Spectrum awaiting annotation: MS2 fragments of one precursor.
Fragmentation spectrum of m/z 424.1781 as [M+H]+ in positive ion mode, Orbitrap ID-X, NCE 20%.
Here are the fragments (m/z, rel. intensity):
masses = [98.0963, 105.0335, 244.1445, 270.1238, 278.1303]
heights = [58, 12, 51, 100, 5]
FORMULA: C22H22FN5O3
SMILES: NC(=O)c1cc(NC(=O)N2CCCCCC2c2noc(-c3ccccc3)n2)ccc1F
